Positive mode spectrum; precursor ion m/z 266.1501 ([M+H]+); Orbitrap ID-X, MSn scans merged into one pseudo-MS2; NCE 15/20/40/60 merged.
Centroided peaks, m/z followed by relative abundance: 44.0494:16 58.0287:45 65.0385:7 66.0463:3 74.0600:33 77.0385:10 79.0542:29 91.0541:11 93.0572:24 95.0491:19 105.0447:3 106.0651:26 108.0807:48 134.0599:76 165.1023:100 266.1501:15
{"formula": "C13H19N3O3", "smiles": "CNC(=O)c1ccc(NC(=O)C(N)COC)c(C)c1"}
